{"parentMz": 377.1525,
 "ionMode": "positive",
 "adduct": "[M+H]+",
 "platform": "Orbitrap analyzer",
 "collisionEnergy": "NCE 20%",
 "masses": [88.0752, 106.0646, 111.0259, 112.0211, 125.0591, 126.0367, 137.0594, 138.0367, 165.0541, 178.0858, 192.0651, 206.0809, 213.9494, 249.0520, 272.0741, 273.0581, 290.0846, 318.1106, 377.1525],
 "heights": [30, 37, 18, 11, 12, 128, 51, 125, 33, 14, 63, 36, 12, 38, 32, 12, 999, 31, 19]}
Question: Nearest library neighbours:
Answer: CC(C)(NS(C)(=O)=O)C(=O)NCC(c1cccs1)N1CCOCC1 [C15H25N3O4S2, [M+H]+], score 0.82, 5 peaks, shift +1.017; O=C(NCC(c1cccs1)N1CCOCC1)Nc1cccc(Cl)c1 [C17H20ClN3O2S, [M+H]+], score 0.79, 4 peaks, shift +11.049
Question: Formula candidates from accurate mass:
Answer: C18H26ClFO5 (-0.1 ppm), C19H24N2O4S (-1.2 ppm), C13H27Cl2FN4O3 (+2.1 ppm), C10H23F3N8S2 (+3.5 ppm); 57 CHNOPSFCl formulas within 5 ppm
Question: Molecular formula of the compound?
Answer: C19H24N2O4S
Question: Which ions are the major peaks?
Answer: 290.0846 C15H16NO3S+, 206.0809 C11H12NO3+, 192.0651 C10H10NO3+, 165.0541 C9H9O3+, 138.0367 C7H8NS+, 137.0594 C8H9O2+, 126.0367 C6H8NS+, 106.0646 C7H8N+
Question: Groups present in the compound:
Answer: amide; methoxy; tertiary amine; benzene ring; morpholine; thiophene
Question: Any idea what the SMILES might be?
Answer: COc1cccc(OCC(=O)NCC(c2cccs2)N2CCOCC2)c1
